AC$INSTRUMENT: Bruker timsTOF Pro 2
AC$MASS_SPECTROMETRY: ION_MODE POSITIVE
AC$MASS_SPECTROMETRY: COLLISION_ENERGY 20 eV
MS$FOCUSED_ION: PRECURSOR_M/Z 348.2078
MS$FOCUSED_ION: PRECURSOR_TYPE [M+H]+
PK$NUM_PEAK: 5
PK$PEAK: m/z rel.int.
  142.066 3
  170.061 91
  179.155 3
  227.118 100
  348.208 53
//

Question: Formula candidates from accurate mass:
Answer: C19H26FN3O2 (-1.1 ppm), C22H25N3O (+2.2 ppm), C20H30NO2P (-2.6 ppm), C19H29N3OS (-7.5 ppm), C13H28F3N3O4 (-7.7 ppm); 26 CHNOPSFCl formulas within 10 ppm
Question: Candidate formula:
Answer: C22H25N3O
Question: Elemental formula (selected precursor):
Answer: C22H26N3O+
Question: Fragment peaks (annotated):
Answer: 227.118 C14H15N2O+; 170.061 C11H8NO+
Question: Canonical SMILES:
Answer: CCN(CCCNC(=O)Cc1cccc2cccnc12)c1ccccc1
